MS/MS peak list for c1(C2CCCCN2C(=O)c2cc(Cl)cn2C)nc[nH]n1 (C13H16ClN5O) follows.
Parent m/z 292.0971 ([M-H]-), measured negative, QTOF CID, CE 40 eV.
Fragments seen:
81.0319 4
99.9956 3 C4H3ClN-
107.0476 11
108.0559 3 C5H6N3-
114.0110 30 C5H5ClN-
118.0406 35 C6H4N3-
122.0723 5 C6H8N3-
132.0570 6 C7H6N3-
134.0721 100 C7H8N3-
143.0011 6 C5H4ClN2O-
157.0170 12 C6H6ClN2O-
177.0780 31 C8H9N4O-
